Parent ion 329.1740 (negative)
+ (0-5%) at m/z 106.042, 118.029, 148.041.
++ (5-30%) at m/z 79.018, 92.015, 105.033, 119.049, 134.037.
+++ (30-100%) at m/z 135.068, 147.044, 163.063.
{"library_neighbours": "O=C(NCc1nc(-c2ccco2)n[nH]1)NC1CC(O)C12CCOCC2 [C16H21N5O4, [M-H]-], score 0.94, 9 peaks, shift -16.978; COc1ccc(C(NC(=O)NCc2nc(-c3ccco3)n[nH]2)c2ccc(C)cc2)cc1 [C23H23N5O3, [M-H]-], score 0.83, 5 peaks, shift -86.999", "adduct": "[M-H]-", "candidate_formulas": "C11H25F3N6S (-0.2 ppm), C21H27FS (-1.4 ppm), C16H22N6O2 (+2.6 ppm), C21H24F2O (+5.3 ppm), C9H27FN8S2 (+8.7 ppm); 38 CHNOPSFCl formulas within 10 ppm", "formula": "C16H22N6O2", "fragments": "163.063 C7H7N4O-, 135.068 C6H7N4-, 134.037 C6H4N3O-, 79.018 C5H3O-", "smiles": "N1(C2CC2)CCC(CNC(=O)NCc2nc(-c3ccco3)n[nH]2)C1", "instrument": "Bruker timsTOF Pro 2", "collision_energy": "60 eV", "ccs": "181.4"}
